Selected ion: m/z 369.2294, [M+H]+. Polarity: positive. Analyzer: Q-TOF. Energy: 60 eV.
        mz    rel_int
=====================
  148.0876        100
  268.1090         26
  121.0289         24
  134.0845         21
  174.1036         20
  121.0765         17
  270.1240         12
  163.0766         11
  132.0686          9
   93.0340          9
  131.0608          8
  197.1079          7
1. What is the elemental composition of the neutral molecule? C21H28N4O2
2. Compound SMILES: CCCOc1cccc(C(=O)NCc2ccnc(N3CCN(C)CC3)c2)c1
